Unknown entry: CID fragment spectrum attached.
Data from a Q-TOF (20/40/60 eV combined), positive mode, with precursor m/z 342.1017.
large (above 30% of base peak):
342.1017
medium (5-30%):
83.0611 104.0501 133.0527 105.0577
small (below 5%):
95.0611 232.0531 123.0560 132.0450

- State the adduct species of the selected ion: [M+H]+
- Formula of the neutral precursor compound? C18H16ClN3O2
- Candidate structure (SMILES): Cc1nccn1CC(=O)Nc1ccc(Oc2ccccc2Cl)cc1
